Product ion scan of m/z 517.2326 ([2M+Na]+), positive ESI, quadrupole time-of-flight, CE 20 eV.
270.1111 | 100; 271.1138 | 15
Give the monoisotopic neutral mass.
247.1208
Which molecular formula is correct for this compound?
C14H17NO3
Molecular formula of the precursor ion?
C28H34N2NaO6+
